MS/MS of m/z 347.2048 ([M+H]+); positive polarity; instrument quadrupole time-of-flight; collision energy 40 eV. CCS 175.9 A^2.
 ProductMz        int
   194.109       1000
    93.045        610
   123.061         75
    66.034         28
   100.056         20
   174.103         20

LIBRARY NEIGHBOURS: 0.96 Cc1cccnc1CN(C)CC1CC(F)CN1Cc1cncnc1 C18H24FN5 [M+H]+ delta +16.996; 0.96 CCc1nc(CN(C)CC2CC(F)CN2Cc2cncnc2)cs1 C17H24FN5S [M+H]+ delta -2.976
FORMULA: C19H24F2N4
SMILES: Cc1ccc(F)c(CN(C)CC2CC(F)CN2Cc2cncnc2)c1
